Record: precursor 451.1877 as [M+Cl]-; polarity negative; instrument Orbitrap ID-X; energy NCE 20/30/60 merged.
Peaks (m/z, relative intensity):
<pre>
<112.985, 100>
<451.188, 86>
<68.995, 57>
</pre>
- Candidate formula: C24H32O6
